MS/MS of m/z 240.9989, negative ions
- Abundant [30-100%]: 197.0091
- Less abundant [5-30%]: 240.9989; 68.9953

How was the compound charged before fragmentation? [M-H]-. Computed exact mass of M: 242.0070. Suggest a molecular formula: C7H6ClF3N2O2. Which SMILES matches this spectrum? Cc1c(Cl)c(C(F)(F)F)nn1CC(=O)O. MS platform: Orbitrap ID-X. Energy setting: merged NCE 15/20/60.
